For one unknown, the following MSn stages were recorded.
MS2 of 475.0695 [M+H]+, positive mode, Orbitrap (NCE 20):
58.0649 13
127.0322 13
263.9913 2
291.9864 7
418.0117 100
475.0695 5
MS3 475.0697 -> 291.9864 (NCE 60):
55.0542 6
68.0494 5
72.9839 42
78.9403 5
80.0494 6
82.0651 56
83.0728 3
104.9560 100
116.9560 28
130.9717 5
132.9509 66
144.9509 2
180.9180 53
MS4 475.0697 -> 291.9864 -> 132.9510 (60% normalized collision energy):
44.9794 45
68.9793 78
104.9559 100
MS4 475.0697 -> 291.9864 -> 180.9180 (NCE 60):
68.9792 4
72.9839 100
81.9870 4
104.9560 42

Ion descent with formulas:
C18H24ClN4O3S3+ -(C8H13N3S)-> C10H11ClNO3S2+ -(C6H9NO)-> C4H2ClO2S2+
Anyone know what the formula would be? C18H23ClN4O3S3. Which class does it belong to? Piperidinecarboxylic acids and derivatives. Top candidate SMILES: CCN1CCc2nc(NC(=O)C3CCN(S(=O)(=O)c4ccc(Cl)s4)CC3)sc2C1.
